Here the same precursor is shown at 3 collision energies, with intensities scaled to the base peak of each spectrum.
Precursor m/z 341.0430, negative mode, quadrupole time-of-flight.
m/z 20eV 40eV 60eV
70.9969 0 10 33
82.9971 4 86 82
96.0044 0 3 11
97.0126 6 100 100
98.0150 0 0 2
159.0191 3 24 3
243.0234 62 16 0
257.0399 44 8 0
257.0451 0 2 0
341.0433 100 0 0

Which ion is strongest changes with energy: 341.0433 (C17H13N2O2S2-) at the low end, 97.0126 (C5H5S-) at the high end.
1. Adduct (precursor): [M-H]-
2. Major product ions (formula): 257.0399 C13H9N2O2S-, 243.0234 C12H7N2O2S-, 159.0191 C8H3N2O2-, 97.0126 C5H5S-, 96.0044 C5H4S-, 82.9971 C4H3S-
3. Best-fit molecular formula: C17H14N2O2S2
4. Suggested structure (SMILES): Cc1ccsc1C(=O)Nc1ccc(NC(=O)c2cccs2)cc1
